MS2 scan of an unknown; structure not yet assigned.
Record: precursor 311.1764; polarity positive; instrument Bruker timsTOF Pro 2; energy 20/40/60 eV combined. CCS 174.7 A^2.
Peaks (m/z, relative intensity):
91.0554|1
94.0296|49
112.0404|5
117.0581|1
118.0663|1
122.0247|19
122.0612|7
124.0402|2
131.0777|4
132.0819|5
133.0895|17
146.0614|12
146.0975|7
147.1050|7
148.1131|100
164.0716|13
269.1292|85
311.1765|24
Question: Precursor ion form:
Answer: [M+H]+
Question: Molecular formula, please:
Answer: C19H22N2O2
Question: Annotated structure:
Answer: Cc1cc2c(cc1C)N(C(=O)c1ncccc1OC(C)C)CC2
